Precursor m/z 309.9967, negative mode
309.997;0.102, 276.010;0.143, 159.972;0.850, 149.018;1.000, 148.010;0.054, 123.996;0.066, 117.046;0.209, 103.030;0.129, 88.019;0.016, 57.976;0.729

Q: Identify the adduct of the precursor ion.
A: [M-H]-
Q: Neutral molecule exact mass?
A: 311.0051
Q: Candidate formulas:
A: C11H13Cl2FNO2P (-1.7 ppm), C13H11Cl2N3S (-3.5 ppm), C12H8ClFN3O2P (+4.2 ppm); 36 CHNOPSFCl formulas within 5 ppm
Q: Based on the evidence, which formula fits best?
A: C13H11Cl2N3S
Q: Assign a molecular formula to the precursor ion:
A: C13H10Cl2N3S-
Q: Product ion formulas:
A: 276.010 C13H8Cl2N3-, 159.972 C6H4Cl2N-, 149.018 C7H5N2S-, 148.010 C7H4N2S-, 123.996 C6H3ClN-, 117.046 C7H5N2-, 57.976 CNS-
Q: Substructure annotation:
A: aniline nitrogen; thiol; benzene ring; pyridine; aryl chloride
Q: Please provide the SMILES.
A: SC(=NCc1cccnc1)Nc1ccc(Cl)c(Cl)c1
Q: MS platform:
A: Orbitrap ID-X, MSn scans merged into one pseudo-MS2
Q: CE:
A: NCE 20/30/40/60 merged
